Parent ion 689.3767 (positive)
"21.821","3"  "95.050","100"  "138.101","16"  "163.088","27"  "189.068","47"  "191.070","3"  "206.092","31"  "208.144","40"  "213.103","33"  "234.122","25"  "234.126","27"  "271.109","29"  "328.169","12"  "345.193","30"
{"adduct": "[2M+H]+", "neutral_mass": "344.1848", "formula": "C18H24N4O3", "fragments": "345.193 C18H25N4O3+, 271.109 C15H15N2O3+, 208.144 C11H18N3O+, 206.092 C10H12N3O2+, 95.050 C6H7O+", "smiles": "o1ccc(C)c1CNC(=O)C1CCC(=O)N(CC)C1c1ccnn1C", "name": "(2S,3S)-1-ethyl-2-(1-methyl-1H-pyrazol-5-yl)-N-[(3-methylfuran-2-yl)methyl]-6-oxopiperidine-3-carboxamide", "instrument": "Bruker timsTOF Pro 2", "collision_energy": "60 eV", "ccs": "271.0"}
